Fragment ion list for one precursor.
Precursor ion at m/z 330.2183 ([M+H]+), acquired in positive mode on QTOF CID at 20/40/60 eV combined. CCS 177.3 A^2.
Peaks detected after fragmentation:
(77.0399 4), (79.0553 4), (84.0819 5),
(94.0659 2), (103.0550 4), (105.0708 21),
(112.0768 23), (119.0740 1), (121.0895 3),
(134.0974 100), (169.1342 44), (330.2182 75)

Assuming [M+H]+, subtracting the adduct gives 330.2183 - 1.0073 = 329.2110 Da for the neutral.
Searched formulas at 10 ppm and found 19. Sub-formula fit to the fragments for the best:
C12H27N9S 0.0 ppm, 87%
C16H28FN3O3 -1.4 ppm, 98%
C19H27N3O2 +2.1 ppm, 98%
C12H24FN9O +6.8 ppm, 100%
C16H31N3O2S -8.1 ppm, 96%
Candidate C19H27N3O2 preferred (+2.1 ppm, RDBE 8); candidates such as C12H24FN9O achieve the same coverage only with more heteroatom kinds.
Which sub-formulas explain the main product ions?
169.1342 C9H17N2O+, loss of C10H11NO
134.0974 C9H12N+, loss of C10H16N2O2
112.0768 C6H10NO+, loss of C13H18N2O
105.0708 C8H9+, loss of C11H19N3O2
103.0550 C8H7+, loss of C11H21N3O2
84.0819 C5H10N+, loss of C14H18N2O2; tetrahydropyridinium (piperidine type)
77.0399 C6H5+, loss of C13H23N3O2; phenyl
Record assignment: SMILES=Cc1cccc(C)c1NCC(=O)N1CCC(C(=O)NC2CC2)CC1; formula=C19H27N3O2
